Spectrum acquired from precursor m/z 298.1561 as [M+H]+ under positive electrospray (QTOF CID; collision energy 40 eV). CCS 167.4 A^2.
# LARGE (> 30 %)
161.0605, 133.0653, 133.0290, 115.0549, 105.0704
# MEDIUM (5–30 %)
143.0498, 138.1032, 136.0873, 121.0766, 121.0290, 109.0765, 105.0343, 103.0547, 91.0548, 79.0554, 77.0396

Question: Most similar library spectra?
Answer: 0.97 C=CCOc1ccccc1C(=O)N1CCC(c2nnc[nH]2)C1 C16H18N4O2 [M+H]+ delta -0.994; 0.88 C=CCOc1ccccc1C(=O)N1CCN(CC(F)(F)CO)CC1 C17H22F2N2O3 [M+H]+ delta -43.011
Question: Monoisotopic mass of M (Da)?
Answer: 297.1477
Question: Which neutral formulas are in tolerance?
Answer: C17H19N3O2 (+3.7 ppm), C12H25FNO4P (-5.7 ppm), C12H19F4N3O (+8.1 ppm); 22 CHNOPSFCl formulas within 10 ppm
Question: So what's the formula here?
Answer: C17H19N3O2
Question: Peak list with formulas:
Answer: 133.0290 C8H5O2+, 115.0549 C9H7+, 105.0704 C8H9+
Question: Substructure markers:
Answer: 77.0396 = phenyl
Question: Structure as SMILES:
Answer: C=CCOc1ccccc1C(=O)N1CCC(c2ncc[nH]2)C1
